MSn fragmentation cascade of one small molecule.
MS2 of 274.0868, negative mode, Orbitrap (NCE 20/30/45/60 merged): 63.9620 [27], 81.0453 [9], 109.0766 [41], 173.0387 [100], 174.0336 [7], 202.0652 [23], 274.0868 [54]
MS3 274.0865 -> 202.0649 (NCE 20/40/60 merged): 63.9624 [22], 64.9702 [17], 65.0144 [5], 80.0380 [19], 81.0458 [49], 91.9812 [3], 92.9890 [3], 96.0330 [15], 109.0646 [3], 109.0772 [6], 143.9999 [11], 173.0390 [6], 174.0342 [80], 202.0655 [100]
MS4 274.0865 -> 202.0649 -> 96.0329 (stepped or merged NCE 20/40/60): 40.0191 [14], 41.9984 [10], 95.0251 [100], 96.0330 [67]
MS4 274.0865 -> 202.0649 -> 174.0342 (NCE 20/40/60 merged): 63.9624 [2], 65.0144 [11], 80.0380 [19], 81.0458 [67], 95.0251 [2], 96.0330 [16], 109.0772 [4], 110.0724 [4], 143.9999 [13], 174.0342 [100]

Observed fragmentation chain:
C10H16N3O4S- -(C3H4O2)-> C7H12N3O2S- -(C2H4)-> C5H8N3O2S-
Ionization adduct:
[M-H]-
From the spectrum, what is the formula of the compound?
C10H17N3O4S
Identify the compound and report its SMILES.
CCn1cc(S(=O)(=O)N(C)C(C)C(=O)O)nc1C
Proposed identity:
(2S)-2-(N-methyl-1-ethyl-2-methyl-1H-imidazole-4-sulfonamido)propanoic acid
